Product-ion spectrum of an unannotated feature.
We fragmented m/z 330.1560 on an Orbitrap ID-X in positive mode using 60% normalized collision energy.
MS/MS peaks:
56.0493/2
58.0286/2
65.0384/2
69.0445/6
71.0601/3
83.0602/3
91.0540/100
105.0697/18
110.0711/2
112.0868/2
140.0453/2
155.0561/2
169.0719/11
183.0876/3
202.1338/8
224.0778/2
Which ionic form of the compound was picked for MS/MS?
[M+H]+
Elemental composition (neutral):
C16H19N5O3
Tentative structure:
n1c(OC)nc(N2CCN(Cc3ccccc3)C(=O)C2)nc1OC
Compound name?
1-benzyl-4-(4,6-dimethoxy-1,3,5-triazin-2-yl)piperazin-2-one
